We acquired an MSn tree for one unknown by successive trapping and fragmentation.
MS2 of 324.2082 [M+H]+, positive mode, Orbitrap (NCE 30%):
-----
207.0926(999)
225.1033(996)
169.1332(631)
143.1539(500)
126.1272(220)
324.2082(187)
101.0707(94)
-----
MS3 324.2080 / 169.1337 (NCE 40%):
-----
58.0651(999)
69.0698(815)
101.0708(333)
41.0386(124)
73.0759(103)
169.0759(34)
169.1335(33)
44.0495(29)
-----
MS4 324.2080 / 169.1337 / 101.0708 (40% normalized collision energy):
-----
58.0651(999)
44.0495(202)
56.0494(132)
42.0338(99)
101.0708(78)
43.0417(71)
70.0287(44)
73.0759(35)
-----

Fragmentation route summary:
C17H27FN3O2+, minus C8H10FNO gives C9H17N2O+, minus C5H8 gives C4H9N2O+
formula: C17H26FN3O2
smiles: CN(CCNC(=O)NCC(O)c1cccc(F)c1)C1CCCC1
